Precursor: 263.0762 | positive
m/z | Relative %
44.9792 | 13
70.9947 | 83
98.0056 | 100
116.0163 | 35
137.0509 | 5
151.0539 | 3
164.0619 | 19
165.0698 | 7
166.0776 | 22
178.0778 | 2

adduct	[M+H]+
candidate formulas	C12H11FN4S (+0.3 ppm), C13H17Cl2F (-0.8 ppm), C11H18O3S2 (-3.1 ppm), C9H18ClF2O2P (-4.5 ppm); 15 CHNOPSFCl formulas within 5 ppm
formula	C12H11FN4S
smiles	Cn1c(NCc2cscn2)nc2c(F)cccc21
instrument	Orbitrap ID-X
collision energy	NCE 60%
